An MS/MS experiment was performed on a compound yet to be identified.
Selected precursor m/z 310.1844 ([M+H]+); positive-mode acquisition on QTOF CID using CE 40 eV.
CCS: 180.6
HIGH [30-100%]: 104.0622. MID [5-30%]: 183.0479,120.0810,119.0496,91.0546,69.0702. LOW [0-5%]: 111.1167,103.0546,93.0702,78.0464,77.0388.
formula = C17H27NO2S
smiles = CC1CCC(NCc2ccc(CS(C)(=O)=O)cc2)CC1C
name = N-{[4-(methanesulfonylmethyl)phenyl]methyl}-3,4-dimethylcyclohexan-1-amine
